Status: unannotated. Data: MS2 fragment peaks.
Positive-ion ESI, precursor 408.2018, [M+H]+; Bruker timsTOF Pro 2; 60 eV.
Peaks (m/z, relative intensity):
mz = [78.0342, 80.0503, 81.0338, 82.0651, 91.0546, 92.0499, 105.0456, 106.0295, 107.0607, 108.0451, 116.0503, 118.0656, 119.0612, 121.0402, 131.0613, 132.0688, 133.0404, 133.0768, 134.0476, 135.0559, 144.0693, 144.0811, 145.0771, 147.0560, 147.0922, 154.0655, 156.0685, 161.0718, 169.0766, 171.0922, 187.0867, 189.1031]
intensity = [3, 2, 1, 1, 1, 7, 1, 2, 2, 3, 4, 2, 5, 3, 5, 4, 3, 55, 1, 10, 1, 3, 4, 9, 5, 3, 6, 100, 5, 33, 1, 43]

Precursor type [M+H]+; M(neutral) = 408.2018 - 1.0073 = 407.1945 Da.
Formula: C20H24F3N5O, +3.0 ppm, RDBE 10 (one of 88 candidates at 10 ppm).
Formulas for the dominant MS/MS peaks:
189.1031 C11H13N2O+, loss of C9H12F3N3
171.0922 C11H11N2+, loss of C9H14F3N3O
169.0766 C11H9N2+, loss of C9H16F3N3O
161.0718 C9H9N2O+, loss of C11H16F3N3
147.0922 C9H11N2+, loss of C11H14F3N3O
147.0560 C8H7N2O+, loss of C12H18F3N3
135.0559 C7H7N2O+, loss of C13H18F3N3
92.0499 C6H6N+, loss of C14H19F3N4O
78.0342 C5H4N+, loss of C15H21F3N4O
All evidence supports C20H24F3N5O with the connectivity O=C(c1cccnc1N1CCCCC1)N1CCCC(n2nccc2C(F)(F)F)C1.
Closely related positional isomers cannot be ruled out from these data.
